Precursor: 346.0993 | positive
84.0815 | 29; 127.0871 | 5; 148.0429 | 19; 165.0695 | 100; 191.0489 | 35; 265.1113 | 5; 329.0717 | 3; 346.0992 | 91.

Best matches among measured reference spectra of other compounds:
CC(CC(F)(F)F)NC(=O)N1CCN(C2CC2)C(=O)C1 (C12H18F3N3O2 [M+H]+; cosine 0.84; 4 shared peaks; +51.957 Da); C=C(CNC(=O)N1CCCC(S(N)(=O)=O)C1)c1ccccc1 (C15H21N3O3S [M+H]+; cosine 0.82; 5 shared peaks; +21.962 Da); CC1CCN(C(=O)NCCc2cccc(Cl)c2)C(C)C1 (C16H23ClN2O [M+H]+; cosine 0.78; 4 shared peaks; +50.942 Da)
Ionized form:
[M+H]+
Candidate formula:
C14H20ClN3O3S
Assign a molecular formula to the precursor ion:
C14H21ClN3O3S+
Major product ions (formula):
265.1113 C14H18ClN2O+, 165.0695 C5H13N2O2S+, 148.0429 C5H10NO2S+, 127.0871 C6H11N2O+, 84.0815 C5H10N+
Diagnostic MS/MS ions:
84.0815 = tetrahydropyridinium (piperidine type)
Proposed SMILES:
NS(=O)(=O)C1CCCN(C(=O)NCCc2cccc(Cl)c2)C1
Instrument:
Bruker timsTOF Pro 2
Collision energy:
20 eV
CCS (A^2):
170.4
